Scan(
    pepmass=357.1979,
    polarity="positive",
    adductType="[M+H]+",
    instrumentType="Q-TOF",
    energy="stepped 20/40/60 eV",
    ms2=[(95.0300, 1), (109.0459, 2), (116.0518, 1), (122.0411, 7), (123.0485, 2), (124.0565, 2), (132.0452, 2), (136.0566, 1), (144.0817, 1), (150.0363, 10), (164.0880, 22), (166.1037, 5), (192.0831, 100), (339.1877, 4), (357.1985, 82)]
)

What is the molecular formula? C21H25FN2O2. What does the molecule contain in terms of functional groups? amide, alcohol, aniline nitrogen, benzene ring, pyrrolidine, aryl fluoride. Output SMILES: O=C(Nc1ccc(CCCCO)cc1)c1ccc(N2CCCC2)c(F)c1.
